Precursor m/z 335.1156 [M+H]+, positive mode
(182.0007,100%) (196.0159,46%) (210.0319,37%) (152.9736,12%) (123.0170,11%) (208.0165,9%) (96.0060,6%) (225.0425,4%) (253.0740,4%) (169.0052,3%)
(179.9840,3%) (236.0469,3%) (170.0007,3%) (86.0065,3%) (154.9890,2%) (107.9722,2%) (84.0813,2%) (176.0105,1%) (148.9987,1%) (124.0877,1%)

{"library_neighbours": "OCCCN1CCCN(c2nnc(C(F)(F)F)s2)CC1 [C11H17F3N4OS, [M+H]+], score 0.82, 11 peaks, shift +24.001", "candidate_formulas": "C13H17F3N4OS (+2.4 ppm), C12H21F3O5S (+6.4 ppm), C13H25Cl2FO4 (-9.2 ppm); 80 CHNOPSFCl formulas within 10 ppm", "formula": "C13H17F3N4OS", "fragments": "210.0319 C6H7F3N3S+, 196.0159 C5H5F3N3S+, 182.0007 C4H3F3N3S+", "groups": "amide; trifluoromethyl", "smiles": "C=CCCC(=O)N1CCCN(c2nnc(C(F)(F)F)s2)CC1", "instrument": "Bruker timsTOF Pro 2", "collision_energy": "60 eV", "ccs": "163.4"}
